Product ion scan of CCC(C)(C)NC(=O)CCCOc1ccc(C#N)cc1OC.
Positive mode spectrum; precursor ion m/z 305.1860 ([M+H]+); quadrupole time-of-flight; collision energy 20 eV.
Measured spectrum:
<peaks>
69.0340   54 <C4H5O+>;
86.0604   999 <C4H8NO+>;
150.0559   54 <C8H8NO2+>;
156.1393   58 <C9H18NO+>;
218.0820   493 <C12H12NO3+>;
235.1085   93 <C12H15N2O3+>;
305.1868   93 <C17H25N2O3+>
</peaks>
CCS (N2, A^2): 180.9
